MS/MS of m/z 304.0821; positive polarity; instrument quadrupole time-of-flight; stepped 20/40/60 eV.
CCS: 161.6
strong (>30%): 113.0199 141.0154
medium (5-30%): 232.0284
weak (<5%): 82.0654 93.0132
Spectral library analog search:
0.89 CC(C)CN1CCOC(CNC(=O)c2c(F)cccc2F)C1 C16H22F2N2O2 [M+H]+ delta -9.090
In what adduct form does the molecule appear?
[M+H]+
Possible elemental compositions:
C13H15F2NO3S (+2.5 ppm), C11H17F4NS2 (+3.2 ppm), C13H10FN5O3 (-6.4 ppm), C12H18Cl2F3N (-6.7 ppm), C8H18FN3O4S2 (+8.4 ppm); 47 CHNOPSFCl formulas within 10 ppm
Which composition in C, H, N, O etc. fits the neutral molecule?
C13H15F2NO3S
Calculated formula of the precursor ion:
C13H16F2NO3S+
Q: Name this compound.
4-(3,5-difluorobenzoyl)-2,3-dimethyl-1lambda6-thiomorpholine-1,1-dione
Which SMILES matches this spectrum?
CC1C(C)S(=O)(=O)CCN1C(=O)c1cc(F)cc(F)c1
